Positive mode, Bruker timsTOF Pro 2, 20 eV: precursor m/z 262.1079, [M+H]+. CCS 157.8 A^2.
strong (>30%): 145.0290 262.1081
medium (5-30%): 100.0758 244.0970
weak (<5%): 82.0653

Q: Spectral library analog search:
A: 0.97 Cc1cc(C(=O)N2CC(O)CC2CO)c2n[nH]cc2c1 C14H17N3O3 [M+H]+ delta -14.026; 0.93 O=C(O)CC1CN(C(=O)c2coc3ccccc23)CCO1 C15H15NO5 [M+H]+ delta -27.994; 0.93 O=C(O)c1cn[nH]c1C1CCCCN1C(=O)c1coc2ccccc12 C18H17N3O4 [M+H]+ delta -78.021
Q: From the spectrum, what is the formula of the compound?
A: C14H15NO4
Q: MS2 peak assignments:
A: 244.0970 C14H14NO3+; 145.0290 C9H5O2+; 100.0758 C5H10NO+
Q: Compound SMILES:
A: O=C(c1coc2ccccc12)N1CC(O)CC1CO
